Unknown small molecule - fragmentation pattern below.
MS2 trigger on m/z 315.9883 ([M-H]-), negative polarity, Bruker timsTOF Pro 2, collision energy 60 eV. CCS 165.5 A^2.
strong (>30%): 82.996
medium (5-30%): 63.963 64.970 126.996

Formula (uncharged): C12H12ClNO3S2
Structure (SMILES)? COc1ccc(Cl)cc1S(=O)(=O)NCc1cccs1
Name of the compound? 5-chloro-2-methoxy-N-[(thiophen-2-yl)methyl]benzene-1-sulfonamide
